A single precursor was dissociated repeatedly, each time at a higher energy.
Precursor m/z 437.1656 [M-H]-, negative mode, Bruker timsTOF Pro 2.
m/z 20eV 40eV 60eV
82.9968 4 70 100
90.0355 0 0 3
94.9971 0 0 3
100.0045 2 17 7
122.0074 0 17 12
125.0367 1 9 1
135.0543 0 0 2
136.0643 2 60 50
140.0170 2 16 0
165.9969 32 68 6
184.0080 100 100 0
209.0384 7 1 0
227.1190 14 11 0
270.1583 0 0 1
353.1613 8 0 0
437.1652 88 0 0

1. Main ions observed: 227.1190 C14H15N2O-; 165.9969 C7H4NO2S-; 140.0170 C6H6NOS-; 136.0643 C7H8N2O-; 122.0074 C6H4NS-; 82.9968 C4H3S-
2. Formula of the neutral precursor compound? C23H26N4O3S
3. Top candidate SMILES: c1ccsc1C(=O)NCC(=O)N1CCOCC1c1c(C)nn(Cc2ccccc2)c1C
